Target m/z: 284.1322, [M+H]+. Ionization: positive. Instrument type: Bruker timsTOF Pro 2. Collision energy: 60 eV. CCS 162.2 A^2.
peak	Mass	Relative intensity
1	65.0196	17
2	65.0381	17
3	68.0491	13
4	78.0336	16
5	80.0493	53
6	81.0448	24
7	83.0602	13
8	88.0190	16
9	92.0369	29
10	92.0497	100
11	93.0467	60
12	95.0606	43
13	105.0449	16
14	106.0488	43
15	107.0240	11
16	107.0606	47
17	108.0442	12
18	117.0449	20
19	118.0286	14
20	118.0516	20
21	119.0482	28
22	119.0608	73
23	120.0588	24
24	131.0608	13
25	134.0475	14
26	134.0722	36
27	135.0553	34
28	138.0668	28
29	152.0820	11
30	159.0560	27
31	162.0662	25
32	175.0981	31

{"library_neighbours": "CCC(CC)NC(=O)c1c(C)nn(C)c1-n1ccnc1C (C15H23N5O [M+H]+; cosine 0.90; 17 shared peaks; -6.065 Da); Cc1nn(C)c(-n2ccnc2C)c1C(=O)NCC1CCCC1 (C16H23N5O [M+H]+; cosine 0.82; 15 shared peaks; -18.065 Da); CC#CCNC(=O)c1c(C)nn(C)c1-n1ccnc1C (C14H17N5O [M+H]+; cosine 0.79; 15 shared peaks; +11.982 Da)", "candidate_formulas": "C14H19ClFN3 (-0.8 ppm), C12H15F2N5O (+1.6 ppm), C12H18FN5S (-6.3 ppm), C11H19F2NO5 (+6.3 ppm), C13H24Cl2FN (-7.3 ppm); 18 CHNOPSFCl formulas within 10 ppm", "formula": "C12H15F2N5O", "smiles": "Cc1nn(C)c(-n2ccnc2C)c1C(=O)NCC(F)F"}
